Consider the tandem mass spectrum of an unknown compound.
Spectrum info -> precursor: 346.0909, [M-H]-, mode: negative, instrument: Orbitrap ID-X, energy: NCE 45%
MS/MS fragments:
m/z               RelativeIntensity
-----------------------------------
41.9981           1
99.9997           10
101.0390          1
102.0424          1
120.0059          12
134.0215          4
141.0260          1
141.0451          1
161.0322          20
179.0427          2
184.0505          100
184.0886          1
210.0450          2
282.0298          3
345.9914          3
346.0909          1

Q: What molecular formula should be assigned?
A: C16H12F3N5O
Q: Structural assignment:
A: Cc1nc(C(=O)Nc2cccc(-c3ccn[nH]3)c2)cc(C(F)(F)F)n1
